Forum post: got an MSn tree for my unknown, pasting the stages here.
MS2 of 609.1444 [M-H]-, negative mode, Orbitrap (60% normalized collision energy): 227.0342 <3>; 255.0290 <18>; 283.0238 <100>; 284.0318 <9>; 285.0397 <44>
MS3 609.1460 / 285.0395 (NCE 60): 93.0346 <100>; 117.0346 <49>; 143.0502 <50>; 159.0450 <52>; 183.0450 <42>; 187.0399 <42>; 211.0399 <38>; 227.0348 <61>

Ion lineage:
C27H29O16-, minus C12H20O10 gives C15H9O6-
FORMULA	C27H30O16
CLASS	Phenylpropanoids and polyketides > Flavonoids
SMILES	O=c1c(OC2OC(CO)C(O)C(O)C2O)c(-c2ccc(O)cc2)oc2cc(OC3OC(CO)C(O)C(O)C3O)cc(O)c12
NAME	Kaempferol 3,7-diglucoside
REPORTED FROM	Vicia faba, Trigonella foenum-graecum, Wisteria floribunda, Vicia sepium, among others
